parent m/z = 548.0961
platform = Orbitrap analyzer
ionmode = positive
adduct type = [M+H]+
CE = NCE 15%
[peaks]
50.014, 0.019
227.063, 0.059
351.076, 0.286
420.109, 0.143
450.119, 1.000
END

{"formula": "C23H20F2N5O5PS", "smiles": "CC(c1nc(-c2ccc(C#N)cc2)cs1)C(Cn1cncn1)(OCOP(=O)(O)O)c1ccc(F)cc1F", "name": "Fosravuconazole"}
